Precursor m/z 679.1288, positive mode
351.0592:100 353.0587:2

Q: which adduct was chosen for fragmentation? [2M+Na]+. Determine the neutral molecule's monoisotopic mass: 328.0693. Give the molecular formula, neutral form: C14H14F2N2O3S. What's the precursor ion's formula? C28H28F4N4NaO6S2+. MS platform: Bruker timsTOF Pro 2. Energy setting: 20 eV. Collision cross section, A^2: 230.7.
